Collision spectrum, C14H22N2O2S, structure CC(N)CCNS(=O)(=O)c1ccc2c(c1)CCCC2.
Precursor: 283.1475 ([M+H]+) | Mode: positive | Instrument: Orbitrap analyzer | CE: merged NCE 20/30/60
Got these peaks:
# S, > 30 %
91.054; 149.096; 159.092; 195.047; 224.074; 283.147
# M, 5–30 %
129.070; 131.086
